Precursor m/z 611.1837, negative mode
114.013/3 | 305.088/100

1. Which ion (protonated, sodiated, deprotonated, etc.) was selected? [2M-H]-
2. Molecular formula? C14H15FN4OS
3. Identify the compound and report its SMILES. Cc1nnc(NC(=O)NC2(c3ccc(F)cc3)CCC2)s1
4. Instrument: Bruker timsTOF Pro 2
5. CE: 20 eV
6. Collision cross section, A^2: 249.0
